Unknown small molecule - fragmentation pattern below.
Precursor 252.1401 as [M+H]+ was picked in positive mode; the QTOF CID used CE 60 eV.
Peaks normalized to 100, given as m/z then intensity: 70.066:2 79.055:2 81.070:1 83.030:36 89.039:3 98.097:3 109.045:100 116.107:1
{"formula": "C14H18FNO2", "smiles": "O=C(Cc1cccc(F)c1)N1CCCC(CO)C1"}
